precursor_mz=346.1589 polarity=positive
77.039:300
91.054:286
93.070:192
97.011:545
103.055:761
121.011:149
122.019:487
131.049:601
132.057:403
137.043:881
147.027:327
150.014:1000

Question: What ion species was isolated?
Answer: [M+H]+
Question: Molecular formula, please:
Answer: C18H23N3O2S
Question: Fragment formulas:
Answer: 137.043 C8H9S+, 122.019 C7H6S+, 97.011 C5H5S+
Question: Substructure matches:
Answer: amide; thiophene
Question: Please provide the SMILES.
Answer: Cc1ccc(C2CC2C(=O)NC(C)c2nc(C3CCCC3)no2)s1
Question: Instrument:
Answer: Bruker timsTOF Pro 2
Question: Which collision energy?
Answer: 60 eV
Question: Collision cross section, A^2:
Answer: 191.1
